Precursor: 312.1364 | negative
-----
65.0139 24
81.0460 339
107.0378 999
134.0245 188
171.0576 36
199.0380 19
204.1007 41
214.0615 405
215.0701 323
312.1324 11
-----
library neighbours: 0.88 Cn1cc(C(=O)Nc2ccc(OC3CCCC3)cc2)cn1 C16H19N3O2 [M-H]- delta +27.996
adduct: [M-H]-
neutral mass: 313.1426
formula: C17H19N3O3
rdbe: 10
smiles: Cn1cc(C(=O)Nc2ccc(OC(=O)C3CCCC3)cc2)cn1
name: 4-(1-methyl-1H-pyrazole-4-amido)phenyl cyclopentanecarboxylate
instrument: Bruker timsTOF Pro 2
collision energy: 40 eV
ccs: 187.5
